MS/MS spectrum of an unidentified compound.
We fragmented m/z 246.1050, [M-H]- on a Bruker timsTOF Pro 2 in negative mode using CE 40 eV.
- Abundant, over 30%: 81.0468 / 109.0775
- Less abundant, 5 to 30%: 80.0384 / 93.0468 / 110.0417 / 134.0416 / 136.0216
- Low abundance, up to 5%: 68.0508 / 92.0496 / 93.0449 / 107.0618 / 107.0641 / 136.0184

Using [M-H]-, the arithmetic 246.1050 + 1.0073 gives 247.1123 Da for M.
Of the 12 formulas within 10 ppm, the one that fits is C13H14FN3O (+0.8 ppm, RDBE 8).
Interpretation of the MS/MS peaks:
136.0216 C7H3FNO-, loss of C6H10N2
110.0417 C6H5FN-, loss of C7H8N2O
109.0775 C6H9N2-, loss of C7H4FNO
80.0384 C4H4N2-, loss of C9H9FNO
Interpreted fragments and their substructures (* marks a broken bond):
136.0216 *C(=O)Nc1ccc(F)cc1
110.0417 *Nc1ccc(F)cc1
109.0775 *c1cc(CCC)n[nH]1
80.0384 *Cc1cc(*)[nH]n1
These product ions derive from CCCc1cc(C(=O)Nc2ccc(F)cc2)[nH]n1, molecular formula C13H14FN3O.
